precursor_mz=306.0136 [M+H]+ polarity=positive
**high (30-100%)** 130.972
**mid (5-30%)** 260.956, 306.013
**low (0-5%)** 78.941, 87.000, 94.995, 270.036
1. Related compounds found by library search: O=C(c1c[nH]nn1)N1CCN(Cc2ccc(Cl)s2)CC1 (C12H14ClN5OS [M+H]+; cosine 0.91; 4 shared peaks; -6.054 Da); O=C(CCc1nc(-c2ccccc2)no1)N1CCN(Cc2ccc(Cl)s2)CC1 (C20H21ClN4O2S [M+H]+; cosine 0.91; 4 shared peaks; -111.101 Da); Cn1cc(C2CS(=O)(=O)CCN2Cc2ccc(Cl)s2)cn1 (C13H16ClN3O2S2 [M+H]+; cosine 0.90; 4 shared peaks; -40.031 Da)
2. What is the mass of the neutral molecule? 305.0059
3. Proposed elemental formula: C10H12ClN3O2S2
4. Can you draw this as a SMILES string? CN(C)S(=O)(=O)c1cnn(Cc2ccc(Cl)s2)c1
5. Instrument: Bruker timsTOF Pro 2
6. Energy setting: 20/40/60 eV combined
7. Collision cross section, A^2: 166.3
